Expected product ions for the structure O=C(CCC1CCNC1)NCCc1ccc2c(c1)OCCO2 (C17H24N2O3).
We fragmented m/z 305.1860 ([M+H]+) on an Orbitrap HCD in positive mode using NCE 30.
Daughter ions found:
82.0651 = 14.5 / 126.0913 = 100.0 / 163.0755 = 35.6 / 180.1022 = 10.4 / 305.1864 = 10.9
